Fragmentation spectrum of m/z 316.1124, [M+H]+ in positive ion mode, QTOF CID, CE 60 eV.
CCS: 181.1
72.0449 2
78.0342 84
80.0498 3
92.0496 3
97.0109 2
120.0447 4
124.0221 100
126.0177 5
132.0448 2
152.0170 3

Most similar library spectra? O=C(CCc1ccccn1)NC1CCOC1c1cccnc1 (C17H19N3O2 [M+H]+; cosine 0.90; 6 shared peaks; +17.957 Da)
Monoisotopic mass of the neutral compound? 315.1041
Candidate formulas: C8H19ClFN7OS (+2.2 ppm), C16H17N3O2S (+3.1 ppm), C15H19ClFNO3 (+4.4 ppm), C11H15F2N7S (-8.4 ppm); 48 CHNOPSFCl formulas within 10 ppm
Predicted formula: C16H17N3O2S
Molecular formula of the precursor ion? C16H18N3O2S+
Proposed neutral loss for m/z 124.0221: C10H12N2O2
What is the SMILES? CN(C)C(=O)c1ccc(NC(=O)CSc2ccccn2)cc1
